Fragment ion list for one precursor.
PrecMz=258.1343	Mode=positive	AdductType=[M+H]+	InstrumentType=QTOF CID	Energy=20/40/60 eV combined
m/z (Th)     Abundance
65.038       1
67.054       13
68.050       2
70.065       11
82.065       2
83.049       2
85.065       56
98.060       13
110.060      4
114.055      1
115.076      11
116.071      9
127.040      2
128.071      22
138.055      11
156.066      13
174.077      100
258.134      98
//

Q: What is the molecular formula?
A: C12H19NO5
Q: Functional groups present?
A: carboxylic acid, amide, pyrrolidine
Q: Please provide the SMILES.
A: O=C(O)C1CCN(C(=O)COCC2CCCO2)C1
